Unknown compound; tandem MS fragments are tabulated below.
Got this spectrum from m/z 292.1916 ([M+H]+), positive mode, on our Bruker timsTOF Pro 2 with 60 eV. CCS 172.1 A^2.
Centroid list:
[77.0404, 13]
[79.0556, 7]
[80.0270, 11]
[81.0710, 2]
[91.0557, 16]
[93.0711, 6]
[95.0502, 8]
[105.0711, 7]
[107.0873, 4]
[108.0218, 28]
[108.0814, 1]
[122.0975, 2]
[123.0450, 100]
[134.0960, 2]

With [M+H]+ as the ion type, we get M = 292.1916 - 1.0073 = 291.1843.
Even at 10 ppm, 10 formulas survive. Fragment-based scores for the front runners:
C10H25N7OS +0.7 ppm, 69%
C17H25NO3 +3.0 ppm, 100%
C12H26ClN5O +6.0 ppm, 68%
C10H22FN7O2 +8.3 ppm, 40%
With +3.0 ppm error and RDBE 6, C17H25NO3 fits the fragments better than the alternatives.
Fragment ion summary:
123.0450 C7H7O2+, loss of C10H19NO
108.0218 C6H4O2+, loss of C11H22NO
105.0711 C8H9+, loss of C9H17NO3
95.0502 C6H7O+, loss of C11H19NO2
91.0557 C7H7+, loss of C10H19NO3
80.0270 C5H4O+, loss of C12H22NO2
77.0404 C6H5+, loss of C11H21NO3
Proposed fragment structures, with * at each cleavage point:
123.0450 *C(=O)c1ccoc1CC
108.0218 *Cc1occc1C(*)=O
95.0502 *c1ccoc1CC
80.0270 *Cc1occc1*
Name: 3-(2-ethylfuran-3-carbonyl)-3-azaspiro[5.5]undecan-9-ol; Formula: C17H25NO3; SMILES: CCc1occc1C(=O)N1CCC2(CCC(O)CC2)CC1
